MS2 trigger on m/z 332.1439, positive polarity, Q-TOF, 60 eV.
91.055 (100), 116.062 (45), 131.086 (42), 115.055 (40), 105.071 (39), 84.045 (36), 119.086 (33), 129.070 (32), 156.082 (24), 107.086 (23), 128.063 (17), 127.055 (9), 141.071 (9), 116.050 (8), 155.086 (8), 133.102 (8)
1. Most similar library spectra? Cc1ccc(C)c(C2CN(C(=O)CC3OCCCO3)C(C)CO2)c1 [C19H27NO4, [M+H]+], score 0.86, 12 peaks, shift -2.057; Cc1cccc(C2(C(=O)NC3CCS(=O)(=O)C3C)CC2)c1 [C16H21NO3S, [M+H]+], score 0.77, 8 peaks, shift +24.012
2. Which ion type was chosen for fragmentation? [M+H]+
3. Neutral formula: C17H21N3O2S
4. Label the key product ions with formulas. 131.086 C10H11+; 116.062 C9H8+; 115.055 C9H7+; 105.071 C8H9+; 91.055 C7H7+
5. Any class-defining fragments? 91.055 = benzyl/tropylium
6. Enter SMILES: Cc1ccc(C)c(C2CN(C(=O)c3snnc3C)C(C)CO2)c1
7. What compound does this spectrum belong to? 2-(2,5-dimethylphenyl)-5-methyl-4-(4-methyl-1,2,3-thiadiazole-5-carbonyl)morpholine
